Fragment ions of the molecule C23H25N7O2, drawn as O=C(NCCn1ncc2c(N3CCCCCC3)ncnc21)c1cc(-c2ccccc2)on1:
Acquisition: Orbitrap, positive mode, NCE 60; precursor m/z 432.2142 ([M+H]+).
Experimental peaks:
105.0330 <5> 148.0614 <5> 171.0550 <7> 190.0494 <7> 215.0813 <10> 218.1399 <100> 244.1555 <9> 287.1614 <21>
